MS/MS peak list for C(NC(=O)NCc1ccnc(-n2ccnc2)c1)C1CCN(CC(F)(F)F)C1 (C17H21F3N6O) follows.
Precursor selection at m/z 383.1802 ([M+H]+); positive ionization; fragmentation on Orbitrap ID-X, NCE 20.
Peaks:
mz,intensity
175.098,199
183.111,25
201.077,600
209.090,139
383.180,999
